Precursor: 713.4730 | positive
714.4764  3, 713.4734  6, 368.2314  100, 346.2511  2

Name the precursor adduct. [2M+Na]+. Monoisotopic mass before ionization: 345.2416. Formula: C20H31N3O2. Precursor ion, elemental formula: C40H62N6NaO4+. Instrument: Bruker timsTOF Pro 2. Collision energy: stepped 20/40/60 eV. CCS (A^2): 276.8.
